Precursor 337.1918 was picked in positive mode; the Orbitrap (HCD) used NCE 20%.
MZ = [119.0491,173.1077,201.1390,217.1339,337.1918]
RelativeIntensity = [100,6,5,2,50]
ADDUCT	[M+H]+
FORMULA	C21H24N2O2
SMILES	c1(C)cccc(C(=O)N2CCCN(C(=O)c3cccc(C)c3)CC2)c1
